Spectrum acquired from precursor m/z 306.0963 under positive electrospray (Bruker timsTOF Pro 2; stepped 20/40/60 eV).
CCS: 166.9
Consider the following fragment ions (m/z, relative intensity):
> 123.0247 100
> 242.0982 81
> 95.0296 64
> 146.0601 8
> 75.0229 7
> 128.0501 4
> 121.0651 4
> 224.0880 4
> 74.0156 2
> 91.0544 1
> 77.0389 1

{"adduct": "[M+H]+", "neutral_mass": "305.0886", "candidate_formulas": "C14H10F3N5 (+0.6 ppm), C16H16FNO2S (+1.5 ppm), C9H13F2N7OS (+6.5 ppm), C12H16FNO7 (-6.7 ppm), C13H20FNO2S2 (-9.6 ppm); 47 CHNOPSFCl formulas within 10 ppm", "formula": "C16H16FNO2S", "fragments": "242.0982 C15H13FNO+; 123.0247 C7H4FO+; 95.0296 C6H4F+", "smiles": "Cc1c(CS(C)=O)cccc1NC(=O)c1cccc(F)c1"}
